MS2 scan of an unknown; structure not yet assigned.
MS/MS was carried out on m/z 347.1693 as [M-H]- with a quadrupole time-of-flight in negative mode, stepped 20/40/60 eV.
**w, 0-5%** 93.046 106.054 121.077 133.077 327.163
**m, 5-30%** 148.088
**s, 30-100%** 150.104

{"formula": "C18H22F2N4O", "smiles": "CC(CNC(=O)N1CCC(c2ccn[nH]2)CC1)c1ccc(F)cc1F"}
